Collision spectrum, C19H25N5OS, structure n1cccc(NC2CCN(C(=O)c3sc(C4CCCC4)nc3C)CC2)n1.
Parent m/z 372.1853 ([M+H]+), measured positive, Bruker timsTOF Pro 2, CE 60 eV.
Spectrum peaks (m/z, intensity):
Ion m/z	Relative
70.995	27
81.070	3
96.056	4
96.082	3
98.006	29
122.097	8
126.002	3
166.069	100
194.064	26
Collision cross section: 192.6
